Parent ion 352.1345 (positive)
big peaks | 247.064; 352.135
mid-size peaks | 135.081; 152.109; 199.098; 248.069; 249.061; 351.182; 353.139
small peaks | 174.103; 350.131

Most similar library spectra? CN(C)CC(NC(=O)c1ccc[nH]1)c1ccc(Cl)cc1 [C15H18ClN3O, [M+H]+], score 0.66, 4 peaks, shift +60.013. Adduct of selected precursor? [M+Na]+. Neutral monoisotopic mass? 329.1449. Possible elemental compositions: C19H23NO2S (+1.0 ppm), C14H26F3NS2 (-1.8 ppm), C16H24FNO3S (-2.5 ppm), C16H27NO2S2 (-9.2 ppm); 43 CHNOPSFCl formulas within 10 ppm. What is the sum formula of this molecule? C19H23NO2S. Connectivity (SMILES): Cc1ccccc1CCNC(=O)CS(=O)Cc1ccccc1C. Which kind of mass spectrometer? Bruker timsTOF Pro 2. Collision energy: 20 eV. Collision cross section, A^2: 178.6.
